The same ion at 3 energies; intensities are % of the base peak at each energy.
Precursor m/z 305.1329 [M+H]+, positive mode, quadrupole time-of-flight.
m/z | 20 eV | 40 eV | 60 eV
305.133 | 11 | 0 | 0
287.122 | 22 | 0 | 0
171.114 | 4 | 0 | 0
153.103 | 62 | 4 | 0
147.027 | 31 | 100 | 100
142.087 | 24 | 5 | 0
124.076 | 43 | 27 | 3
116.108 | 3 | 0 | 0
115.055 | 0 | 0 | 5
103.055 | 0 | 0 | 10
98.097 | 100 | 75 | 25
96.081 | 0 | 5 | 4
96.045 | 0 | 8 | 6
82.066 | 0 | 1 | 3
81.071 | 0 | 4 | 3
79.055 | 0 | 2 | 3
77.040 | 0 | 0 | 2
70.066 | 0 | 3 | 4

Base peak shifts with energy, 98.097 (C6H12N+) first, then 147.027 (C9H7S+) at the top of the ramp.
Main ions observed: 287.122 C16H19N2OS+, 153.103 C8H13N2O+, 147.027 C9H7S+, 142.087 C7H12NO2+, 124.076 C7H10NO+, 98.097 C6H12N+. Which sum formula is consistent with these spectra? C16H20N2O2S. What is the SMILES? CC1(O)CCCN(C(=O)NCc2cc3ccccc3s2)C1.
